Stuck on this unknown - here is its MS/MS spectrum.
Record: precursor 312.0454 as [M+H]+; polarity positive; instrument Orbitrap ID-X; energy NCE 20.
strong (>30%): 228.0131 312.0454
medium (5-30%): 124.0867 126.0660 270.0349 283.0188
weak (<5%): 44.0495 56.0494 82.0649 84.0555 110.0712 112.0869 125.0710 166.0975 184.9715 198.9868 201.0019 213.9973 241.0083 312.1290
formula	C11H14BrN5O
smiles	Cc1nc(CN2CC(Cn3cc(Br)cn3)C2)no1
